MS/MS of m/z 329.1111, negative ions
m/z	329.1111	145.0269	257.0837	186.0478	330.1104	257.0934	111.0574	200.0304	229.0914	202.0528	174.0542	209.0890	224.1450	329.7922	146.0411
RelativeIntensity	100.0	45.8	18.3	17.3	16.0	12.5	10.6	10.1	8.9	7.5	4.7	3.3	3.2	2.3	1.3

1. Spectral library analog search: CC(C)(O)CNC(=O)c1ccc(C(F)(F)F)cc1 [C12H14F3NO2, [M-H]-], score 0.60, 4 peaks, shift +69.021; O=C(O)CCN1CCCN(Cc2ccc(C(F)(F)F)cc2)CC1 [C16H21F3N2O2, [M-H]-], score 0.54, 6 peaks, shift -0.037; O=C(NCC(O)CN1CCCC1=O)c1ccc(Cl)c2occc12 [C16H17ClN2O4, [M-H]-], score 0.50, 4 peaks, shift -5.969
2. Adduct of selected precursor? [M-H]-
3. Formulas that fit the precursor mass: C15H17F3N2O3 (-2.3 ppm), C13H25ClFO4P (+6.3 ppm), C11H21F3N4S2 (+7.3 ppm); 67 CHNOPSFCl formulas within 10 ppm
4. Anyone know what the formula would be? C15H17F3N2O3
5. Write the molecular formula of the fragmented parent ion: C15H16F3N2O3-
6. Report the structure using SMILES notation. O=C(O)CCN1CCN(C(=O)c2ccc(C(F)(F)F)cc2)CC1
7. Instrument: Bruker timsTOF Pro 2
8. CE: 20/40/60 eV combined
9. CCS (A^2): 185.4
